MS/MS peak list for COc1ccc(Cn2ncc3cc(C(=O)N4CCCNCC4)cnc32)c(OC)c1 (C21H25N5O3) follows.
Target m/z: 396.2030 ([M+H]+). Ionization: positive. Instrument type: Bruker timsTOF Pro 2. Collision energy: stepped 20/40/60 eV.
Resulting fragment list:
77.0388 [10] C6H5+ / 91.0545 [24] C7H7+ / 106.0416 [3] / 108.0572 [3] / 121.0651 [76] C8H9O+ / 123.0807 [12] C8H11O+ / 146.0354 [2] C7H4N3O+ / 151.0758 [100] C9H11O2+ / 160.0509 [2] C8H6N3O+ / 258.1351 [13] C13H16N5O+ / 296.1034 [3] C16H14N3O3+ / 298.1185 [5] C16H16N3O3+ / 396.2039 [79] C21H26N5O3+
CCS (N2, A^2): 200.1
